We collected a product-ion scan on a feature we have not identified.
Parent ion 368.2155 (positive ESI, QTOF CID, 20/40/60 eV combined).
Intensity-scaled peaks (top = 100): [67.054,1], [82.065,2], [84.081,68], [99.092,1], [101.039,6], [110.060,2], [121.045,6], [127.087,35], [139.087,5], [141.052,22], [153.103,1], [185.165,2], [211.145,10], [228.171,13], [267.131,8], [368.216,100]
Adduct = [M+H]+
Neutral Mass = 367.2071
Precursor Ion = C19H28F2N3O2+
Diagnostic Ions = 84.081 = tetrahydropyridinium (piperidine type)
Formula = C19H27F2N3O2
Groups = secondary amine, urea, benzene ring, piperidine, aryl fluoride
Smiles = CC(NC(=O)N1CCCC(NC2CCOCC2)C1)c1ccc(F)cc1F
